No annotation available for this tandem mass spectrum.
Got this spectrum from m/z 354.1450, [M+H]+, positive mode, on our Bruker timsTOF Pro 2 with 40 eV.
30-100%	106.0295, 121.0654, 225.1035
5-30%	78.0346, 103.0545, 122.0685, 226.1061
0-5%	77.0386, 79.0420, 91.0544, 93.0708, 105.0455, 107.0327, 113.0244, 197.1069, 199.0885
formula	C19H19N3O4
smiles	CC(NC(=O)C1(C(=O)O)CC1)c1ccc(NC(=O)c2ccncc2)cc1
name	1-({1-[4-(pyridine-4-amido)phenyl]ethyl}carbamoyl)cyclopropane-1-carboxylic acid
